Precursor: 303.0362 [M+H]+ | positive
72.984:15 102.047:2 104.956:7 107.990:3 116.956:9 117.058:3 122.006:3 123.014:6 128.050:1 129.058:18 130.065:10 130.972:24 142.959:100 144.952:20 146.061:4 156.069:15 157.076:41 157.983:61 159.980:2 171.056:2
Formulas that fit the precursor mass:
C8H10F4N4S2 (+2.1 ppm), C15H11ClN2OS (+2.9 ppm), C12H9ClF2N2O3 (+6.4 ppm); 73 CHNOPSFCl formulas within 10 ppm
Anyone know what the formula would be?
C15H11ClN2OS
Can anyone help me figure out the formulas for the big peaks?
157.983 C6H5ClNS+; 157.076 C10H9N2+; 156.069 C10H8N2+; 144.952 C5H2ClOS+; 142.959 C5H2ClNS+; 130.065 C9H8N+; 129.058 C9H7N+; 116.956 C4H2ClS+
RDB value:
11
Library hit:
5-chloro-N-methyl-N-(quinolin-5-yl)thiophene-2-carboxamide
Inferred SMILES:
CN(C(=O)c1ccc(Cl)s1)c1cccc2ncccc12
Which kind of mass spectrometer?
Bruker timsTOF Pro 2
Collision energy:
60 eV
CCS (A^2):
168.8
